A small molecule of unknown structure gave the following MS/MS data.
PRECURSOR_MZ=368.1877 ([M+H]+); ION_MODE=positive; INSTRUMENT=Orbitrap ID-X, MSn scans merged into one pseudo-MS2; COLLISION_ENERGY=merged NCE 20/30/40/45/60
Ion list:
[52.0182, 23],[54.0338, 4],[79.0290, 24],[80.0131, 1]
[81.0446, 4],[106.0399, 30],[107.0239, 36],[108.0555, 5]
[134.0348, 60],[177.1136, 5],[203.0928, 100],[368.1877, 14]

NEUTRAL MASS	367.1808
PRECURSOR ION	C20H23FN5O+
FRAGMENTS	203.0928 C10H11N4O+, 177.1136 C9H13N4+, 79.0290 C4H3N2+, 54.0338 C3H4N+, 52.0182 C3H2N+
FORMULA	C20H22FN5O
RDBE	12
SMILES	c1c(NC(=O)NC2CC(c3cccc(F)c3)C2)ccc2nnc(C(C)C)n12
